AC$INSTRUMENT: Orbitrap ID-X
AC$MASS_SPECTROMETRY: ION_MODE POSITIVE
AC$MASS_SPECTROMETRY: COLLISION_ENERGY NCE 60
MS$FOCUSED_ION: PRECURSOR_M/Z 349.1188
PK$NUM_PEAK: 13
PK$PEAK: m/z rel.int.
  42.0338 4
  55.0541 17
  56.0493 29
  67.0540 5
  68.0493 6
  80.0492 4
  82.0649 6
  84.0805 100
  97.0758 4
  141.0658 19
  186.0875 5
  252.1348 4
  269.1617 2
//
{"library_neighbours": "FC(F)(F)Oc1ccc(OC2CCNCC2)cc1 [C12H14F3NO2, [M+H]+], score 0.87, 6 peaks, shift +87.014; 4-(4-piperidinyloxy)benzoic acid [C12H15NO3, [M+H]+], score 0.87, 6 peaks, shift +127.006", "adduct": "[M+H]+", "candidate_formulas": "C10H25N2O7PS (-1.4 ppm), C12H20N4O6S (+3.4 ppm), C10H17FN8O3S (-3.8 ppm), C10H22F2N4O3S2 (+4.0 ppm); 44 CHNOPSFCl formulas within 5 ppm", "formula": "C12H20N4O6S", "precursor_ion": "C12H21N4O6S+", "class": "Organic acids and derivatives > Carboxylic acids and derivatives", "name": "Relebactam", "smiles": "O=C(NC1CCNCC1)C1CCC2CN1C(=O)N2OS(=O)(=O)O"}
